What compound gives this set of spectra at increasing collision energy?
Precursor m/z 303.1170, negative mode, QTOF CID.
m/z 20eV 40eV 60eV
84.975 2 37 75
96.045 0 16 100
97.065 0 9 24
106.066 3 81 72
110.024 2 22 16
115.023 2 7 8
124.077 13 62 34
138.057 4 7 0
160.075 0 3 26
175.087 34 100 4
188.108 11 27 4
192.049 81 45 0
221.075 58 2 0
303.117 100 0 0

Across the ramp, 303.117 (C16H19N2O2S-) is the base peak at the low end and 96.045 (C5H6NO-) at the high end.
{"adduct": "[M-H]-", "fragments": "221.075 C11H13N2OS-, 192.049 C10H10NOS-, 175.087 C10H11N2O-, 160.075 C10H10NO-, 124.077 C7H10NO-, 106.066 C7H8N-, 97.065 C6H9O-, 96.045 C5H6NO-", "formula": "C16H20N2O2S", "smiles": "Cc1ccccc1NC(=O)C1CSCN1C(=O)C1CCC1"}
